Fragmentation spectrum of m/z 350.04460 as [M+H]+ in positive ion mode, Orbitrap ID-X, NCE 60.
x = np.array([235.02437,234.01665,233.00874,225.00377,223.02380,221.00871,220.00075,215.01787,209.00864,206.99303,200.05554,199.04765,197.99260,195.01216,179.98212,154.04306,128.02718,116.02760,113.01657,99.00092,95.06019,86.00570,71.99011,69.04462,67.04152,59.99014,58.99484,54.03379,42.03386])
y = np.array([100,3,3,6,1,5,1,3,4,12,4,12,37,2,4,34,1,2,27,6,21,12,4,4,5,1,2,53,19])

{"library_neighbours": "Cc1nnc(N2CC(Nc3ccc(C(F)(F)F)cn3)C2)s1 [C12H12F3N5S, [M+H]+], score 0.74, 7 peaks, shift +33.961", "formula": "C12H11ClF3N5S", "precursor_ion": "C12H12ClF3N5S+", "smiles": "N1(c2nnc(C)s2)CC(Nc2ncc(C(F)(F)F)cc2Cl)C1"}
